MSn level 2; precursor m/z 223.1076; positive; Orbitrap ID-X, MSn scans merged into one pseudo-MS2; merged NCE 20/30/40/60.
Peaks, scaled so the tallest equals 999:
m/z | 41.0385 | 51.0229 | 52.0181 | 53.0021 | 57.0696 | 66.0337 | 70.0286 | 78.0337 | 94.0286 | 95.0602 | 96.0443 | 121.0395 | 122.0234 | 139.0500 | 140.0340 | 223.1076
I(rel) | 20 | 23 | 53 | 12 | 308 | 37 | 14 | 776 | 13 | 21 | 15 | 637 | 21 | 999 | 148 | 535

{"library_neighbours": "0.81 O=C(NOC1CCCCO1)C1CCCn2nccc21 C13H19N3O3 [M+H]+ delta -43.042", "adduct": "[M+H]+", "formula": "C11H14N2O3", "precursor_ion": "C11H15N2O3+", "fragments": "139.0500 C6H7N2O2+, 121.0395 C6H5N2O+, 78.0337 C5H4N+, 66.0337 C4H4N+, 57.0696 C4H9+", "diagnostic_ions": "57.0696 = butyl cation", "rdbe": "6", "smiles": "CC(C)(C)C(=O)Nc1ccncc1C(=O)O"}
